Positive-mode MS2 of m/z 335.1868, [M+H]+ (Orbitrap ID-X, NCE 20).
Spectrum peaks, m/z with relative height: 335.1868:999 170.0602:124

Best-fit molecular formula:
C20H22N4O
Q: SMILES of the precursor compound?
Cn1cncc1C1CCN(C(=O)c2ccc(-n3cccc3)cc2)CC1
